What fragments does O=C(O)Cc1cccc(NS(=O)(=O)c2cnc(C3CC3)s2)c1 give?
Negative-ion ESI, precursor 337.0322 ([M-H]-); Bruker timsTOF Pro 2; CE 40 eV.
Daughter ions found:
124.0221 100
293.0434 41
187.9836 13
162.0377 10
229.0808 9
161.0295 7
135.0267 4
189.0484 4
147.0142 3
123.0138 3
155.0606 3
104.0507 2
CCS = 176.1
